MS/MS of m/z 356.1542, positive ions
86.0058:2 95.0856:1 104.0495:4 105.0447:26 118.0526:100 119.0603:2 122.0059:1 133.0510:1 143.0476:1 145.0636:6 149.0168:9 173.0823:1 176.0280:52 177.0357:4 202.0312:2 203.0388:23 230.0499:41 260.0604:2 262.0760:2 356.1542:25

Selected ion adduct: [M+H]+. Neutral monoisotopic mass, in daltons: 355.1467. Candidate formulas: C18H21N5OS (+0.7 ppm), C16H28Cl2FNO2 (-3.3 ppm), C15H19F6N3 (-3.9 ppm); 26 CHNOPSFCl formulas within 5 ppm. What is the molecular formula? C18H21N5OS. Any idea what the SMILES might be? c1cncc(-c2cn3nc(N4CCOC5(CCCCC5)C4)sc3n2)c1. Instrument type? Orbitrap ID-X. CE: 60% (normalized).
